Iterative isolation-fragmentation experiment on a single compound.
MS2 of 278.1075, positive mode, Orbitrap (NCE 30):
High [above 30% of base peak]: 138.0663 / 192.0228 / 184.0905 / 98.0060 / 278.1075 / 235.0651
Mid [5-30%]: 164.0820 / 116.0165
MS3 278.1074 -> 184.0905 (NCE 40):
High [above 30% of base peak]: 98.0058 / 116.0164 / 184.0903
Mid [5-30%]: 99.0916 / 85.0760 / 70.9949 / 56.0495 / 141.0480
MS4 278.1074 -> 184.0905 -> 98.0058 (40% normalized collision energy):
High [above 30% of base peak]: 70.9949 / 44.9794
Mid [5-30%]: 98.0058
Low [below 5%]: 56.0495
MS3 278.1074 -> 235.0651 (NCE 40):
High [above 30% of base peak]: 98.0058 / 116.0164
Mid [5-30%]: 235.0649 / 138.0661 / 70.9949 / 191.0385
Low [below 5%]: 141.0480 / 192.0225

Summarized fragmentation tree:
C12H16N5OS+ -(C4H2N2O)-> C8H14N3S+ -(C4H10N2)-> C4H4NS+
C12H16N5OS+ -(C2H5N)-> C10H11N4OS+
{"adduct": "[M+H]+", "formula": "C12H15N5OS", "smiles": "O=C(c1ccn[nH]1)N1CCN(Cc2cscn2)CC1"}
